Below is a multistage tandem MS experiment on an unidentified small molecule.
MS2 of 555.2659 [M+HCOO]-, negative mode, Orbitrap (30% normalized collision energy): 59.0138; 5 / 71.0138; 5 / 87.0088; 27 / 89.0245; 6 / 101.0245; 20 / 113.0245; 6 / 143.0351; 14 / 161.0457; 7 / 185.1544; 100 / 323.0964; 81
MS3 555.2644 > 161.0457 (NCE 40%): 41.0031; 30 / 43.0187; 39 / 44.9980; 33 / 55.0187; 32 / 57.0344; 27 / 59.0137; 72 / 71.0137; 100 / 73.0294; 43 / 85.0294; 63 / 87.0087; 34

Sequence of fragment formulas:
C24H43O14- -(C18H34O9)-> C6H9O5-
{"formula": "C23H42O12", "smiles": "CC(C)CCCCCCCC(=O)OCC1OC(OC2OC(CO)C(O)C(O)C2O)C(O)C(O)C1O"}
